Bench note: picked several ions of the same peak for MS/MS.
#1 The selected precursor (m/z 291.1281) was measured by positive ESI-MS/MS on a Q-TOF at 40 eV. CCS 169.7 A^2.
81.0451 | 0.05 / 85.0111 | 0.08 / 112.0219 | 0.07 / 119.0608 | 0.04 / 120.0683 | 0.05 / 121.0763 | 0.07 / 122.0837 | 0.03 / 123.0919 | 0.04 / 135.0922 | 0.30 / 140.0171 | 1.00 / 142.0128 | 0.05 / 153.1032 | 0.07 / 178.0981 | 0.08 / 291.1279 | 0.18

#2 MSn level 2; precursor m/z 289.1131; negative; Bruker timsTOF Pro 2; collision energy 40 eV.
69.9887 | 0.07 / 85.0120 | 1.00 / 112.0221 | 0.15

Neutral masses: 290.1208 from 291.1281 as [M+H]+; 290.1204 from 289.1131 as [M-H]-.
FORMULA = C14H18N4OS
FRAGMENTS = from the [M+H]+ precursor, 178.0981 C9H12N3O+, 140.0171 C6H6NOS+, 135.0922 C8H11N2+, 121.0763 C7H9N2+, 112.0219 C5H6NS+
SMILES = CCc1ncsc1C(=O)NCC1CCc2nccn2C1
